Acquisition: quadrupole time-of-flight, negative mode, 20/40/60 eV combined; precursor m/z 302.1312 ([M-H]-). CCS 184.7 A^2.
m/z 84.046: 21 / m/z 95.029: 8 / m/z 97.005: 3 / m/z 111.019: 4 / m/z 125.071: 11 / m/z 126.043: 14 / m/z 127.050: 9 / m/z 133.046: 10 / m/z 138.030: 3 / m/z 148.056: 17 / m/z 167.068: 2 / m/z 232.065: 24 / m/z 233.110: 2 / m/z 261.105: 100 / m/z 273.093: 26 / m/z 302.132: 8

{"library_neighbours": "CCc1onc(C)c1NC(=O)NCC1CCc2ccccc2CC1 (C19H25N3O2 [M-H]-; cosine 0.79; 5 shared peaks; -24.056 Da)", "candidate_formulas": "C16H18FN3O2 (+0.6 ppm), C11H18F5N3O (+4.9 ppm), C10H23ClFN3O4 (+7.8 ppm), C9H23FN3O5P (+8.4 ppm); 28 CHNOPSFCl formulas within 10 ppm", "formula": "C16H18FN3O2", "fragments": "273.093 C14H12FN3O2-, 261.105 C14H14FN2O2-, 232.065 C12H9FN2O2-, 148.056 C9H7FN-, 84.046 C4H6NO-", "smiles": "CCc1onc(C)c1NC(=O)NC1CCc2cc(F)ccc21"}
